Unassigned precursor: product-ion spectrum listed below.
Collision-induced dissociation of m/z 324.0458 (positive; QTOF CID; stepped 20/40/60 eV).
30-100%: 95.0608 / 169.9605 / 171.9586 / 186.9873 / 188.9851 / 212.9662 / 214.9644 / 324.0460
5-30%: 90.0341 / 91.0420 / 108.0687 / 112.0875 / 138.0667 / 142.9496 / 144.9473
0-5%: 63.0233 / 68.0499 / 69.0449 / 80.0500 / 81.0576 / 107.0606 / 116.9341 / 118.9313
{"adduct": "[M+H]+", "neutral_mass": "323.0382", "precursor_ion": "C12H15BrN5O+", "fragments": "212.9662 C7H6BrN2O+; 186.9873 C6H8BrN2+; 169.9605 C6H5BrN+; 112.0875 C5H10N3+; 95.0608 C5H7N2+", "formula": "C12H14BrN5O", "smiles": "Cc1nc(NC(=O)NCCc2cn[nH]c2)ccc1Br", "name": "1-(5-bromo-6-methylpyridin-2-yl)-3-[2-(1H-pyrazol-4-yl)ethyl]urea"}
